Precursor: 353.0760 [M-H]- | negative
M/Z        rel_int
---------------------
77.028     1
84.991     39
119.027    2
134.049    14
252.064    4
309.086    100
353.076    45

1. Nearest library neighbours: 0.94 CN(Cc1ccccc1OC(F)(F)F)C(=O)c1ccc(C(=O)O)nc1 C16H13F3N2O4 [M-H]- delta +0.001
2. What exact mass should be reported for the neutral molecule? 354.0827
3. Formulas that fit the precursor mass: C18H17ClF2O3 (-0.4 ppm), C16H13F3N2O4 (+1.5 ppm), C11H14N8O4S (-7.3 ppm); 127 CHNOPSFCl formulas within 10 ppm
4. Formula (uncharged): C16H13F3N2O4
5. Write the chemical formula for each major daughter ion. 309.086 C15H12F3N2O2-, 134.049 C7H6N2O-, 84.991 CF3O-
6. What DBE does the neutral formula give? 10
7. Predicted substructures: carboxylic acid; amide; benzene ring; pyridine; trifluoromethyl
8. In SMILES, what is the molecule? CN(Cc1ccc(OC(F)(F)F)cc1)C(=O)c1ccc(C(=O)O)nc1
9. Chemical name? 5-[methyl({[4-(trifluoromethoxy)phenyl]methyl})carbamoyl]pyridine-2-carboxylic acid
10. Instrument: Bruker timsTOF Pro 2
11. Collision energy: 20/40/60 eV combined
12. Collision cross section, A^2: 189.8
